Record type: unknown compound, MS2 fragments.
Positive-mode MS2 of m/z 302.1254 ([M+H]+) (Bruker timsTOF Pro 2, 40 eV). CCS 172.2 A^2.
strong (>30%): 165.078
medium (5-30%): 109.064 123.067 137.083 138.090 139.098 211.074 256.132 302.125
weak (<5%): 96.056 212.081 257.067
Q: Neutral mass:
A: 301.1175
Q: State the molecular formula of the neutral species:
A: C14H15N5O3
Q: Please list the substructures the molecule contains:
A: amide, aniline nitrogen, nitro, benzene ring, pyrimidine
Q: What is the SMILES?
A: N(C)(C)c1ncncc1NC(=O)Cc1ccc([N+](=O)[O-])cc1
Q: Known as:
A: N-[4-(dimethylamino)pyrimidin-5-yl]-2-(4-nitrophenyl)acetamide
